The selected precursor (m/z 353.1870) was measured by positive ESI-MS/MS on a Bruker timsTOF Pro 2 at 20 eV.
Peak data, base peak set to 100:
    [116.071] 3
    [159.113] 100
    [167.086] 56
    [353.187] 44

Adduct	[M+H]+
Formula	C21H24N2O3
Precursor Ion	C21H25N2O3+
Fragments	167.086 C13H11+; 159.113 C7H15N2O2+
Name	1-[4-(2,2-diphenylacetyl)piperazin-1-yl]-2-methoxyethan-1-one
Smiles	COCC(=O)N1CCN(C(=O)C(c2ccccc2)c2ccccc2)CC1
